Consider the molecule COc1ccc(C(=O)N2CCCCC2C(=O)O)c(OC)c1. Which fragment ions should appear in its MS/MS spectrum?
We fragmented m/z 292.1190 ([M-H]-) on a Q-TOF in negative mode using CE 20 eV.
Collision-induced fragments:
186.0924 8
200.0719 3
201.0796 36
216.1027 17
231.0896 8
246.1136 13
248.1286 13
292.1190 100
Collision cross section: 237.9
